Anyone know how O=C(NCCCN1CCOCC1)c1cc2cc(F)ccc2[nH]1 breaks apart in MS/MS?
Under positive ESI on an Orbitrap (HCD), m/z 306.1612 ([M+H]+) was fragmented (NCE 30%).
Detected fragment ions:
HIGH	219.0929 [C12H12FN2O+]
MID	148.0557, 162.0350 [C9H5FNO+], 306.1615 [C16H21FN3O2+]
